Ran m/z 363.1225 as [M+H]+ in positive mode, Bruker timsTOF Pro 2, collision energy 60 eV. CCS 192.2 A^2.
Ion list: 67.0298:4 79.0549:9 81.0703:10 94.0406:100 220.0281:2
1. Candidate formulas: C10H19ClN10OS (-0.1 ppm), C17H19ClN4O3 (+1.8 ppm), C15H15F5N4O (-3.8 ppm), C11H18N6O8 (-9.4 ppm), C12H15N10O2P (+9.7 ppm); 118 CHNOPSFCl formulas within 10 ppm
2. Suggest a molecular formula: C17H19ClN4O3
3. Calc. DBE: 10
4. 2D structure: Nc1nccnc1C(=O)Nc1cc(Cl)ccc1OCC1CCCCO1
